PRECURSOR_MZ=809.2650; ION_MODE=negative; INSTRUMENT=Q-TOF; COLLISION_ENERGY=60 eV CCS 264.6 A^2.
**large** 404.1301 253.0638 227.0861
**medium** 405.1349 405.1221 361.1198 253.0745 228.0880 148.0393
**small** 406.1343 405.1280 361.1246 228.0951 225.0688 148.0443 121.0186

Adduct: [2M-H]-
Formula: C19H23N3O5S
Fragments: 253.0638 C11H13N2O3S-; 227.0861 C10H15N2O2S-; 148.0393 C8H6NO2-
Name: 3-[(1,3-dioxaindan-5-yl)methyl]-1-({3-[(propan-2-yl)sulfamoyl]phenyl}methyl)urea
Smiles: CC(C)NS(=O)(=O)c1cccc(CNC(=O)NCc2ccc3c(c2)OCO3)c1
